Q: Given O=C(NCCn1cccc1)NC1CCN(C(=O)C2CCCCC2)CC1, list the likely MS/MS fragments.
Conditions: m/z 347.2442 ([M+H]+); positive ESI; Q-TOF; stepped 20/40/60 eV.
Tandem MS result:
mz_values = { 83.086, 84.082, 101.108, 111.093, 127.087, 211.181, 237.161, 347.245 };
intensity_values = { 71.3, 64.3, 38.5, 54.3, 82.4, 42.6, 100.0, 96.8 };
